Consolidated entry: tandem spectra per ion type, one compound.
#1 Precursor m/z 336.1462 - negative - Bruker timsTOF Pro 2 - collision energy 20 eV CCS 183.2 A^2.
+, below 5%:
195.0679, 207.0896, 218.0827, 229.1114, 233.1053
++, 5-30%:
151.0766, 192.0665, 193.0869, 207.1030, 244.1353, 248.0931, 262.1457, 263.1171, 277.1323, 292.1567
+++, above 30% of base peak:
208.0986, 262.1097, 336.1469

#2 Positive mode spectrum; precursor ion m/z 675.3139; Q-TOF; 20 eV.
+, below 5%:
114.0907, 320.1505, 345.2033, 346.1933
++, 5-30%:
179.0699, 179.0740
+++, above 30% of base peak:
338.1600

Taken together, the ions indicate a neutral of 337.1535 from 336.1462 as [M-H]-; 337.1533 from 675.3139 as [2M+H]+.
Formula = C17H23NO6
Fragments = from the [2M+H]+ precursor, 338.1600 C17H24NO6+; 179.0699 C10H11O3+
Smiles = CCOc1cc(C(=O)N(CC(=O)O)C2CCOCC2)ccc1OC
